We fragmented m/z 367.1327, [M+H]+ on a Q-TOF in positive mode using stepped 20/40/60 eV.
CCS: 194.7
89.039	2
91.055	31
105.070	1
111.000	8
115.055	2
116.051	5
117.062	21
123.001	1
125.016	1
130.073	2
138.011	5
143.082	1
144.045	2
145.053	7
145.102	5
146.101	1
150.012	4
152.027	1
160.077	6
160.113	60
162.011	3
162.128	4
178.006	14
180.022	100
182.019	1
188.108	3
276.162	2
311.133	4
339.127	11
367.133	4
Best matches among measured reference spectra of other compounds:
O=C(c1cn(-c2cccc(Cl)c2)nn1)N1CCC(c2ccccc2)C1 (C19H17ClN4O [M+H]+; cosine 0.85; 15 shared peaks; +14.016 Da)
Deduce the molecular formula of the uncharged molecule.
C20H19ClN4O
Report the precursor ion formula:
C20H20ClN4O+
Hallmark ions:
91.055 = benzyl/tropylium
2D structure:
O=C(c1cn(-c2cccc(Cl)c2)nn1)N1CCC(c2ccccc2)CC1
